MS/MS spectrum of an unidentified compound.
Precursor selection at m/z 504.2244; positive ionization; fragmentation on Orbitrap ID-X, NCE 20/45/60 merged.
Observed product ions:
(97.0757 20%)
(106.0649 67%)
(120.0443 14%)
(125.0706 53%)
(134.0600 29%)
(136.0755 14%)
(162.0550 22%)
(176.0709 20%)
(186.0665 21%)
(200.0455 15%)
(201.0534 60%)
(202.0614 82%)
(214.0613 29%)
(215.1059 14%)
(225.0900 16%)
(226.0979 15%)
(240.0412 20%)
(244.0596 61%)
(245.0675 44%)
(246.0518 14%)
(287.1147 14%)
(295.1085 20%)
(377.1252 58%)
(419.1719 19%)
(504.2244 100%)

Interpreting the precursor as [M+H]+ gives M = 504.2244 - 1.0073, i.e. 503.2171 Da.
Even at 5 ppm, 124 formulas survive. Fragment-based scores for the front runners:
C26H35FN3O2PS -0.1 ppm, 100%
C17H33ClF3N9OS +0.4 ppm, 98%
C27H29N5O5 +0.5 ppm, 100%
C25H31F2N5O2S +0.9 ppm, 100%
C22H32F3N5O3S -1.3 ppm, 100%
Candidate C27H29N5O5 preferred (+0.5 ppm, RDBE 16); candidates such as C25H31F2N5O2S achieve the same coverage only with more heteroatom kinds.
The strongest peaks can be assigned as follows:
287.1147 C14H15N4O3+, loss of C13H15NO2
202.0614 C10H8N3O2+, loss of C17H22N2O3
200.0455 C10H6N3O2+, loss of C17H24N2O3
176.0709 C10H10NO2+, loss of C17H20N4O3
162.0550 C9H8NO2+, loss of C18H22N4O3
136.0755 C8H10NO+, loss of C19H20N4O4
134.0600 C8H8NO+, loss of C19H22N4O4
120.0443 C7H6NO+, loss of C20H24N4O4
106.0649 C7H8N+, loss of C20H22N4O5
Each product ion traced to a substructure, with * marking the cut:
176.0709 *CC(=O)Nc1ccc(C(C)=O)cc1
162.0550 *C(=O)Nc1ccc(C(C)=O)cc1
136.0755 *Nc1ccc(C(C)=O)cc1
134.0600 *Nc1ccc(C(C)=O)cc1
Candidate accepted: c1(OCC(=O)Nc2ccc(C(C)=O)cc2)ccc(-c2nc3c([nH]2)c(=O)n(CCC)c(=O)n3CCC)cc1, C27H29N5O5.
What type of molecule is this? Organooxygen compounds / Carbonyl compounds
